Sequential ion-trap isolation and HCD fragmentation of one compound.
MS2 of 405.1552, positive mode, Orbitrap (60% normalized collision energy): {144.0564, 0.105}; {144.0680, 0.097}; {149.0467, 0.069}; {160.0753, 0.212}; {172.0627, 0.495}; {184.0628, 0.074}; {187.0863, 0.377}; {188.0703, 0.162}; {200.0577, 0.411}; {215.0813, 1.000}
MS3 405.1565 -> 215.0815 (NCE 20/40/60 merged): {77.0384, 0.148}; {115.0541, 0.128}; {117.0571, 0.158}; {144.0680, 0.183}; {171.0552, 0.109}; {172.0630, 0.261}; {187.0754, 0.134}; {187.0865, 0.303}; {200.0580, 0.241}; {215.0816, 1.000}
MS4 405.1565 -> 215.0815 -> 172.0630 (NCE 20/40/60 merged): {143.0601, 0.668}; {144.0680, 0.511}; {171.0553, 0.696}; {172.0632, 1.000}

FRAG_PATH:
C22H21N4O4+ -(C10H10N2O2)-> C12H11N2O2+ -(C2H3O)-> C10H8N2O+
Q: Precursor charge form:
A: [M+H]+
Q: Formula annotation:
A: C22H20N4O4
Q: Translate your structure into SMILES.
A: CCOc1ccc(-c2noc(Cn3nc(-c4cccc(OC)c4)ccc3=O)n2)cc1
Q: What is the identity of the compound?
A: 2-{[3-(4-ETHOXYPHENYL)-1,2,4-OXADIAZOL-5-YL]METHYL}-6-(3-METHOXYPHENYL)-2,3-DIHYDROPYRIDAZIN-3-ONE
